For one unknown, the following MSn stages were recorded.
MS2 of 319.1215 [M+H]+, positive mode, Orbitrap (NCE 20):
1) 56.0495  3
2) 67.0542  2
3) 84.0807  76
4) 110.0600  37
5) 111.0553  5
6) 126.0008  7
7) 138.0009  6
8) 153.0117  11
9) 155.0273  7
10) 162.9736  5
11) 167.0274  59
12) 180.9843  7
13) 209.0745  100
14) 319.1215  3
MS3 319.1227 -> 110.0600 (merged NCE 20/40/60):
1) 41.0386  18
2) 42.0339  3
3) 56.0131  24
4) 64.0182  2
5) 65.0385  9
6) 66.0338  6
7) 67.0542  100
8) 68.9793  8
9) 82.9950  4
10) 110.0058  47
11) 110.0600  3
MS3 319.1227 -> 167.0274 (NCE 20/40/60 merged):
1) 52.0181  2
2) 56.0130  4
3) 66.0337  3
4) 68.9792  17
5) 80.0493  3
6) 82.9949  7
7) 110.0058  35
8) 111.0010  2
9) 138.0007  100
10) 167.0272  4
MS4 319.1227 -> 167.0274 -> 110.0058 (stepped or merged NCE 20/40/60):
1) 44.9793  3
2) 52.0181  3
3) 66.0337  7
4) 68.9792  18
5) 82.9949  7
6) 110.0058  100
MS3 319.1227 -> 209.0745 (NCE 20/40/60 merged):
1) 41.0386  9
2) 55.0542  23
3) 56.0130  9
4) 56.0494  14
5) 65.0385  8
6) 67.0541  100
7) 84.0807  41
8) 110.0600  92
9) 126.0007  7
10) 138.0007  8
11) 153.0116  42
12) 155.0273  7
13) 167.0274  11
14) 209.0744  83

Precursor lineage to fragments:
C15H19N4O2S+ -(C9H11N3OS)-> C6H8NO+
C15H19N4O2S+ -(C8H12N2O)-> C7H7N2OS+ -(C2H3NO)-> C5H4NS+
C15H19N4O2S+ -(C5H6N2O)-> C10H13N2OS+
Formula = C15H18N4O2S
Smiles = Cc1ccc(OC2CCN(C(=O)Nc3cccs3)CC2)nn1
